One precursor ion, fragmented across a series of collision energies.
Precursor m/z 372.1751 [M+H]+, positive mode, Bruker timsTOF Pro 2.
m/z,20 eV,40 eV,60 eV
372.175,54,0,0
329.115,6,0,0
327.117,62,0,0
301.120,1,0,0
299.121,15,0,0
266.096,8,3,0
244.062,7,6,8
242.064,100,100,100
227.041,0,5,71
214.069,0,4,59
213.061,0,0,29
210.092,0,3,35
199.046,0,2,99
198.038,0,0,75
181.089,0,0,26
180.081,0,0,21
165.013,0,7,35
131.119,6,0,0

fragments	327.117 C18H19N2O2S+, 299.121 C17H19N2OS+, 242.064 C14H12NOS+, 227.041 C13H9NOS+, 214.069 C13H12NS+, 213.061 C13H11NS+, 199.046 C12H9NS+, 198.038 C12H8NS+
formula	C20H25N3O2S
smiles	c1(Sc2ccc(C)c(C)c2)ncccc1C(=O)N(CC)CC(=O)NCC
